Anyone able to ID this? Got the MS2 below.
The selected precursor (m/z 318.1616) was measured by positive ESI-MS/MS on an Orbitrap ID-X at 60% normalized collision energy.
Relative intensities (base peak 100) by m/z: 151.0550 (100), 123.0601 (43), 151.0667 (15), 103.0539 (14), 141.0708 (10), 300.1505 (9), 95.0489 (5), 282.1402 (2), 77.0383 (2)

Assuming [M+H]+, what neutral mass results? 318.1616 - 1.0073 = 317.1543 Da.
My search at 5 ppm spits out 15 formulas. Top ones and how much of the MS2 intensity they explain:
C17H20FN3O2 +1.2 ppm, 99%
C14H21F2N3O3 -2.4 ppm, 94%
C15H25FNO3P -4.1 ppm, 94%
Fragment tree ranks C17H20FN3O2 first (+1.2 ppm, RDBE 9).
Annotated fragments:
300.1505 C17H19FN3O+, loss of water (H2O)
151.0550 C9H8FO+, loss of C8H13N3O
123.0601 C8H8F+, loss of C9H13N3O2
103.0539 C8H7+, loss of C9H14FN3O2
The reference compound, Cc1cc(C(=O)Nc2cc(C3CCOCC3)[nH]n2)cc(C)c1F, has the formula C17H20FN3O2.
